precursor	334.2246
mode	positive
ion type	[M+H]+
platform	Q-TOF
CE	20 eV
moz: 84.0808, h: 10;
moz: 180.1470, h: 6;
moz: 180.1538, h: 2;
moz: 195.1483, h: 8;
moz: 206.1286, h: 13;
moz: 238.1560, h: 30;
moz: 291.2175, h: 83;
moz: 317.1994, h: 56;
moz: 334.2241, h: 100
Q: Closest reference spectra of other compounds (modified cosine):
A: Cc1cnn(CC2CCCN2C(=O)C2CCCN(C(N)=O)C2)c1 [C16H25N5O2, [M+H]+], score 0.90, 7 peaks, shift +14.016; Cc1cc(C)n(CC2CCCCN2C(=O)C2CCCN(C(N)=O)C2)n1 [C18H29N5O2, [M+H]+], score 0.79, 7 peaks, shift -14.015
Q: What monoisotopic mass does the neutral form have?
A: 333.2165
Q: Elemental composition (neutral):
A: C17H27N5O2
Q: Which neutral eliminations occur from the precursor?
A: H3N (ammonia) to 317.1994, CHNO (isocyanic acid) to 291.2175
Q: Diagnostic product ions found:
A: 84.0808 = tetrahydropyridinium (piperidine type)
Q: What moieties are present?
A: amide; urea; piperidine; pyrrolidine; pyrazole
Q: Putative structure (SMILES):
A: N1(C(=O)C2CCCN(C(N)=O)C2)CCCC1Cn1nc(C)cc1C
